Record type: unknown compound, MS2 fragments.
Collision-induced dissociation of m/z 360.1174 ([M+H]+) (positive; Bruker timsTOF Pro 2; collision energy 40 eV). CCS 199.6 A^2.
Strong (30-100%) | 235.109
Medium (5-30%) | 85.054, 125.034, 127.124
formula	C15H16F3N3O4
smiles	COC1(c2nnc(COc3ccc(C(F)(F)F)nc3C)o2)CCOC1
name	3-{[5-(3-methoxyoxolan-3-yl)-1,3,4-oxadiazol-2-yl]methoxy}-2-methyl-6-(trifluoromethyl)pyridine
